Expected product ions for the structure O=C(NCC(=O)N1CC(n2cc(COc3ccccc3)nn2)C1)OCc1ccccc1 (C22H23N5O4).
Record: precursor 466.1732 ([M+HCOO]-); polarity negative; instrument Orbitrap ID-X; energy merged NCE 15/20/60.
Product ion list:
41.9982 0.13 CNO- / 44.9978 0.81 CHO2- / 93.0342 0.70 C6H5O- / 111.0196 0.93 C4H3N2O2- / 174.0668 0.74 C9H8N3O- / 190.0618 0.15 / 312.1098 1.00 C15H14N5O3-
